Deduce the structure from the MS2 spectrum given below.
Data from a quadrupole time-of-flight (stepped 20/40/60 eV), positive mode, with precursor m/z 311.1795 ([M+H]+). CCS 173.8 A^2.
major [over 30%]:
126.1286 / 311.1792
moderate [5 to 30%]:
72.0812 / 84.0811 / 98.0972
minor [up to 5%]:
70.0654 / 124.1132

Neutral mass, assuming [M+H]+: 311.1795 - 1.0073 = 310.1722 Da.
24 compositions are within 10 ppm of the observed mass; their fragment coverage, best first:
C9H26N8S2 +0.1 ppm, 100%
C14H20F2N6 +1.5 ppm, 100%
C11H21F3N6O -2.2 ppm, 100%
C16H26N2O2S +2.3 ppm, 100%
C13H25ClF2N4 -4.4 ppm, 100%
C16H26N2O2S and C9H26N8S2 tie on the fragments. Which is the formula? C16H26N2O2S (+2.3 ppm, RDBE 5).
Observed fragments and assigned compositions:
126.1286 C8H16N+, loss of C8H11NO2S
98.0972 C6H12N+, loss of C10H15NO2S
84.0811 C5H10N+, loss of C11H17NO2S; tetrahydropyridinium (piperidine type)
72.0812 C4H10N+, loss of C12H17NO2S
Confirmed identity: N-(3-methanesulfonyl-4-methylphenyl)-1-propylpiperidin-4-amine, C16H26N2O2S, CCCN1CCC(Nc2ccc(C)c(S(C)(=O)=O)c2)CC1
